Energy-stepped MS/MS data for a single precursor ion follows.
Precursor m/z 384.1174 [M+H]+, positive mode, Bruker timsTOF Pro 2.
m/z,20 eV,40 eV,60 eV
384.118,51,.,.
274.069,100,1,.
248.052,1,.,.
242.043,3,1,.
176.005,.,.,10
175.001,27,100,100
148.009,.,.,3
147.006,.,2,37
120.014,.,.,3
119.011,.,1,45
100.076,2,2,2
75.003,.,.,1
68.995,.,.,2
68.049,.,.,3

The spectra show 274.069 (C12H11F3NO3+) as the strongest signal at low energy, with 175.001 (C7H2F3O2+) taking its place at high energy.
{"fragments": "274.069 C12H11F3NO3+, 175.001 C7H2F3O2+, 147.006 C6H2F3O+, 119.011 C5H2F3+", "formula": "C17H16F3N3O4", "smiles": "COC1CC(c2nc(C3CC3)no2)N(C(=O)c2cc(F)c(F)c(O)c2F)C1"}
